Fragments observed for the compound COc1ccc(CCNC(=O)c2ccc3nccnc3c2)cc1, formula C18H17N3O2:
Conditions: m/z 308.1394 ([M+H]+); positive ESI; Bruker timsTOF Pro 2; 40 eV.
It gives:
INTENSE, > 30 %: 105.070 [C8H9+]	129.045 [C8H5N2+]	130.053 [C8H6N2+]	135.081 [C9H11O+]	157.040 [C9H5N2O+]. MODERATE, 5–30 %: 77.039 [C6H5+]	79.055 [C6H7+]	102.035	103.055 [C8H7+]	120.058	121.066 [C8H9O+]	174.067 [C9H8N3O+]. FAINT, ≤ 5 %: 147.055.
Ion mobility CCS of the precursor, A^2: 165.9
